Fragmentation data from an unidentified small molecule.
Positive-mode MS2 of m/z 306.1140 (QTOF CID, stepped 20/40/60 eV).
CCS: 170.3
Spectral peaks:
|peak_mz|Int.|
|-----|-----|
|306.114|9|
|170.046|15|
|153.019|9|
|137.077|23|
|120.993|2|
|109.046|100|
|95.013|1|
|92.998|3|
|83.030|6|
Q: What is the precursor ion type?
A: [M+H]+
Q: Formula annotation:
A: C16H16FNO4
Q: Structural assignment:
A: COC(=O)c1coc(C(=O)NC(C)Cc2ccc(F)cc2)c1
Q: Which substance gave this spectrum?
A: methyl 5-{[1-(4-fluorophenyl)propan-2-yl]carbamoyl}furan-3-carboxylate
